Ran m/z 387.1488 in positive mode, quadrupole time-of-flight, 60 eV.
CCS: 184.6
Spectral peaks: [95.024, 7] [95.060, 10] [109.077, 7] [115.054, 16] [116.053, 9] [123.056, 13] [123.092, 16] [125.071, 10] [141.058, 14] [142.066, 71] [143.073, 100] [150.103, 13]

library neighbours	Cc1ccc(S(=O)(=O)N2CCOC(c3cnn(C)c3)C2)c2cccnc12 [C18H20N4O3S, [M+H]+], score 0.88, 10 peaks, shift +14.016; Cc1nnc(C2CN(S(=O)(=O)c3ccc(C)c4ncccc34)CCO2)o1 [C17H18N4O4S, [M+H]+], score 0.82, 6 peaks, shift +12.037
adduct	[M+H]+
formula	C19H22N4O3S
fragments	143.073 C10H9N+, 142.066 C10H8N+, 123.092 C7H11N2+
smiles	c1c(C2CN(S(=O)(=O)c3ccc(C)c4ncccc34)CCO2)cnn1CC
name	5-{[2-(1-ethyl-1H-pyrazol-4-yl)morpholin-4-yl]sulfonyl}-8-methylquinoline
